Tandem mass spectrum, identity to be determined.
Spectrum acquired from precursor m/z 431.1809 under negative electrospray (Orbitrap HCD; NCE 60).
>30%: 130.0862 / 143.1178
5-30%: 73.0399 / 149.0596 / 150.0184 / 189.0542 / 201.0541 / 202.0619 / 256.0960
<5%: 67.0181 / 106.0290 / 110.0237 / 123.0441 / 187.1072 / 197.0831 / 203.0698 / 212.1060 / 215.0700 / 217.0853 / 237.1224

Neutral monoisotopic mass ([M-H]-): 431.1809 + 1.0073 = 432.1882 Da
Against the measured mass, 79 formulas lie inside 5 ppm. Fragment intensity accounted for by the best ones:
C15H25FN8O6 +0.2 ppm, 98%
C23H29FN2O3S -0.3 ppm, 100%
C22H28N2O7 -3.4 ppm, 100%
Rather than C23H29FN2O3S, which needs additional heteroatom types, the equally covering C22H28N2O7 is selected (-3.4 ppm, RDBE 10).
Reading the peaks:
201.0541 C12H9O3-, loss of C10H18N2O4
189.0542 C11H9O3-, loss of C11H18N2O4
149.0596 C9H9O2-, loss of C13H18N2O5
143.1178 C7H15N2O-, loss of C15H12O6
130.0862 C6H12NO2-, loss of C16H15NO5
Predicted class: Organic acids and derivatives / Carboxylic acids and derivatives
The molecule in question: EiM07-28458 (C22H28N2O7), SMILES Cc1c(O)ccc2c(C)c(CCC(=O)NCC(=O)NC(CC(C)C)C(=O)O)c(=O)oc12.
